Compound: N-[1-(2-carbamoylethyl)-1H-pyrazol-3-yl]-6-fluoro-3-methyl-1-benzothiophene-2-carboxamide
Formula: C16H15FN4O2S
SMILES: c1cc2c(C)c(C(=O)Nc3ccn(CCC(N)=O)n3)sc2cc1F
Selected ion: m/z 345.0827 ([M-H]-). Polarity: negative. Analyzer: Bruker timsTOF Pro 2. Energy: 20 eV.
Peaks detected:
108.020:112 165.018:36 179.057:107 274.046:999 345.084:206
CCS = 183.6
